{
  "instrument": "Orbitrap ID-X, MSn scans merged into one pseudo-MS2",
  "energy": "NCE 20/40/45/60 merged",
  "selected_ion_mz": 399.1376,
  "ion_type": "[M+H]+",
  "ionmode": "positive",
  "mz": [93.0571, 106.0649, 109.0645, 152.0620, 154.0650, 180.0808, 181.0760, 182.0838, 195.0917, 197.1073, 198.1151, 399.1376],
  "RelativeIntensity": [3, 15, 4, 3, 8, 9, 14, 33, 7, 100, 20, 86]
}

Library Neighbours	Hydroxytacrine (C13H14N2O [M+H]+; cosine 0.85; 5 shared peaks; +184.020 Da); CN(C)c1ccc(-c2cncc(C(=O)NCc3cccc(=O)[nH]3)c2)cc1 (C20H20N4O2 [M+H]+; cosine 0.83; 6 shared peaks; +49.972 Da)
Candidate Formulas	C15H21F3N2O7 (+0.6 ppm), C21H22N2O4S (+0.7 ppm), C17H25ClF2O6 (-1.1 ppm), C10H22ClF3N6O5 (+2.7 ppm), C10H25ClF2N6O4S (-2.9 ppm); 81 CHNOPSFCl formulas within 5 ppm
Formula	C21H22N2O4S
Precursor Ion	C21H23N2O4S+
Fragments	197.1073 C13H13N2+, 180.0808 C13H10N+, 106.0649 C7H8N+
Smiles	COc1ccc(OC)c(S(=O)(=O)Nc2cccc(CCc3ccccn3)c2)c1
